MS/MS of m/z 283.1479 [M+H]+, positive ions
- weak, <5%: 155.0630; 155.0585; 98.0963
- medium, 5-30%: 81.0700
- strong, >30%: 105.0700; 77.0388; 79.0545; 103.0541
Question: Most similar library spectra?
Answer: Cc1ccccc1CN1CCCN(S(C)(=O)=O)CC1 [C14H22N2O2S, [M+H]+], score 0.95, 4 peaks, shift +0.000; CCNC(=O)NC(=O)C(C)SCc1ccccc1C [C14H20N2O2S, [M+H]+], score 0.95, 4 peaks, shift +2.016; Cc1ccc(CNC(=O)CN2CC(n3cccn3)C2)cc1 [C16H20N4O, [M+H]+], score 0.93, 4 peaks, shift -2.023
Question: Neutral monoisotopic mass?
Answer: 282.1402
Question: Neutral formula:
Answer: C14H22N2O2S
Question: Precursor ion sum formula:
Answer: C14H23N2O2S+
Question: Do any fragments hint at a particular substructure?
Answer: 77.0388 = phenyl
Question: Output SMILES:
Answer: Cc1ccccc1CS(=O)(=O)NC1(CN)CCCC1
Question: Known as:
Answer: N-[1-(aminomethyl)cyclopentyl]-1-(2-methylphenyl)methanesulfonamide
Question: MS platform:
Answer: Bruker timsTOF Pro 2
Question: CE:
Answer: 60 eV
Question: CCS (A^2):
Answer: 161.9
